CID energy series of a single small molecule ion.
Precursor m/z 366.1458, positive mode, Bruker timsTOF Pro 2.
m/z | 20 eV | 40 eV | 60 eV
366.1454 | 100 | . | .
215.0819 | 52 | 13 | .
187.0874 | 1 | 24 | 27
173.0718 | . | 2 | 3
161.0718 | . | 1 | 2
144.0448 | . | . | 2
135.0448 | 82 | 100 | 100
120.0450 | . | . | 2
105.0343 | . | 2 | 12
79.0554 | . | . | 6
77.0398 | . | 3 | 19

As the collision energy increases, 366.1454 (C20H20N3O4+) gives way to 135.0448 (C8H7O2+) as the dominant ion.
Adduct: [M+H]+
Fragments: 215.0819 C12H11N2O2+, 187.0874 C11H11N2O+, 135.0448 C8H7O2+, 105.0343 C7H5O+, 77.0398 C6H5+
Formula: C20H19N3O4
Smiles: O=C(CCCc1nc2ccccc2c(=O)[nH]1)NCc1ccc2c(c1)OCO2
Name: N-[(1,3-dioxaindan-5-yl)methyl]-4-(4-oxo-3,4-dihydroquinazolin-2-yl)butanamide
